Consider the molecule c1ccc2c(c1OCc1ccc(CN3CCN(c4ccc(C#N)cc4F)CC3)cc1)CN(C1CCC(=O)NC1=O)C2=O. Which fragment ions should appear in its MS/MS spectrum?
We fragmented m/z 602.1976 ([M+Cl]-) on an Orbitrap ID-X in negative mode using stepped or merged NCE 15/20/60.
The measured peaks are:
146.0240 68
200.0345 18
214.0498 100
258.0636 42
259.0715 63
566.2224 54
